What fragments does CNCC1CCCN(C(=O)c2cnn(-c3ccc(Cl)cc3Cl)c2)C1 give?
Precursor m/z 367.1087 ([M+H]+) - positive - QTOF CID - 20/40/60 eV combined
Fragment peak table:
238.978:100[C10H5Cl2N2O+] 367.110:61[C17H21Cl2N4O+] 336.068:12[C16H16Cl2N3O+] 176.014:8 171.973:8 183.972:7 210.983:5[C9H5Cl2N2+] 204.010:5 211.967:3 175.006:2[C9H4ClN2+] 144.961:2[C6H3Cl2+]
